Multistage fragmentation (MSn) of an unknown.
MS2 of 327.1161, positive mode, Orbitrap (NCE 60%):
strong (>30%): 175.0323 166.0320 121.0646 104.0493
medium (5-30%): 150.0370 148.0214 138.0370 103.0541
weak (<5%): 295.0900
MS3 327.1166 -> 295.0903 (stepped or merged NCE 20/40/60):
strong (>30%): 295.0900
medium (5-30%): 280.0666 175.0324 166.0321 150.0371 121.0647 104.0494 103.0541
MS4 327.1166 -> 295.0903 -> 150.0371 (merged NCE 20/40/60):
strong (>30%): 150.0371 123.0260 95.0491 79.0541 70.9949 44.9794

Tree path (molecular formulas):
C18H19N2O2S+ -(CH4O)-> C17H15N2OS+
{"adduct": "[M+H]+", "formula": "C18H18N2O2S", "smiles": "COCCc1ccc(Oc2ncnc3sc4c(c23)CCC4)cc1"}
